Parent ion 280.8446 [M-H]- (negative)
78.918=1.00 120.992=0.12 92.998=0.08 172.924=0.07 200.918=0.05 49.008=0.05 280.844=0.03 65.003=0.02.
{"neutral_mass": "281.8527", "formula": "C6H4Br2O3", "diagnostic_ions": "78.918 = bromide", "groups": "phenol; benzene ring; aryl bromide", "smiles": "Oc1cc(O)c(Br)c(O)c1Br", "name": "2,4-dibromobenzene-1,3,5-triol", "instrument": "Orbitrap ID-X", "collision_energy": "NCE 45"}
